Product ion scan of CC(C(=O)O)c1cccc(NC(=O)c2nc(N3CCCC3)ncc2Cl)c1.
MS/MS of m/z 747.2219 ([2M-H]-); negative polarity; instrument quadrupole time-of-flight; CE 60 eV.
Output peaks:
Peak: 146.0614 / 10 C9H8NO-
Peak: 146.0722 / 4 C8H8N3-
Peak: 182.0495 / 3 C8H9ClN3-
Peak: 197.0712 / 4
Peak: 293.1408 / 100 C17H17N4O-
Peak: 329.1177 / 65 C17H18ClN4O-
CCS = 253.0
